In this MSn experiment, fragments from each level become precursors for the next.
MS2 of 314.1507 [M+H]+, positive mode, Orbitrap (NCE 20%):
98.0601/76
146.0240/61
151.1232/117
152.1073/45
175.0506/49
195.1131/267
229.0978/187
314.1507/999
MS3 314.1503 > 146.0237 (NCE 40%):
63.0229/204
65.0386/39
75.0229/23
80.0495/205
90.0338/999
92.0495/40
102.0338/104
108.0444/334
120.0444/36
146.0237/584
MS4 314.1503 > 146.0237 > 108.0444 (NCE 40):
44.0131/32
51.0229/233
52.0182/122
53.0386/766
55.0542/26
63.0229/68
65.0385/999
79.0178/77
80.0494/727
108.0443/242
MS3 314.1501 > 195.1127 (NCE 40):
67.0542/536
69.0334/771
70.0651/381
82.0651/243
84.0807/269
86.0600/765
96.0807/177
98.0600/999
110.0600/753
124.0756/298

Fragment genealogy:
C17H20N3O3+ -(C9H16N2O)-> C8H4NO2+
C17H20N3O3+ -(C7H5NO)-> C10H15N2O2+
Proposed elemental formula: C17H19N3O3
Molecular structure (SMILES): O=C(c1cc2ncccc2o1)N1CCCC(N2CCCC2=O)C1
